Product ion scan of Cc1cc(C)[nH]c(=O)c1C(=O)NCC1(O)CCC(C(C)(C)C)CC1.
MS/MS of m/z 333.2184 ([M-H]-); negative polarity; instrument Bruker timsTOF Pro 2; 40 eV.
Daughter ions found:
mass/charge = 122.061, 148.041, 165.067, 166.052, 179.083, 315.208, 333.218
RelativeIntensity = 83.7, 6.5, 7.1, 4.1, 20.7, 8.5, 100.0
CCS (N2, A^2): 191.6
